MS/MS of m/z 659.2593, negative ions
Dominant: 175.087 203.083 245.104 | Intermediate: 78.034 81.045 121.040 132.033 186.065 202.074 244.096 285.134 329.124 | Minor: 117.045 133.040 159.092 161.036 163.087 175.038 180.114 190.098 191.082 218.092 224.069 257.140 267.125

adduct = [2M-H]-
formula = C16H18N4O4
groups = carboxylic acid, amide, pyridine
smiles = CC(C)C(NC(=O)c1cncc(C(=O)O)c1)c1nc(C2CC2)no1
instrument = Bruker timsTOF Pro 2
collision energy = 60 eV
ccs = 265.7
